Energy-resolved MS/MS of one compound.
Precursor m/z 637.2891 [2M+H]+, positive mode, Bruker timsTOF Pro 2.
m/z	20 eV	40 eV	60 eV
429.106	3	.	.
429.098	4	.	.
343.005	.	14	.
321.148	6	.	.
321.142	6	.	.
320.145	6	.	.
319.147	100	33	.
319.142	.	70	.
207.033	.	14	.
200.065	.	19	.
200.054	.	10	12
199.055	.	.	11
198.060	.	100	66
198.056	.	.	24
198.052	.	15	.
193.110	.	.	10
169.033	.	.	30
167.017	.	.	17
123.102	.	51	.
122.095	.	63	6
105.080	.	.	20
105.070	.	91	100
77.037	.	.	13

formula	C17H22N2O2S
smiles	CNS(=O)(=O)c1cccc(C(C)NCc2cccc(C)c2)c1
